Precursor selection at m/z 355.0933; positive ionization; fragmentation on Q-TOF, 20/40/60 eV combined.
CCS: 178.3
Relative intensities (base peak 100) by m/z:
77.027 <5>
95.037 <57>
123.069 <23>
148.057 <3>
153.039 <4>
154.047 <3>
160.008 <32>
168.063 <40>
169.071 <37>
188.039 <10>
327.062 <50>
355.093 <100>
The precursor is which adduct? [M+H]+
Which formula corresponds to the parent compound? C16H16F2N2O3S
Please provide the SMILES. CCOc1ccc(S(=O)(=O)N2CCCc3cc(F)c(F)cc32)cn1
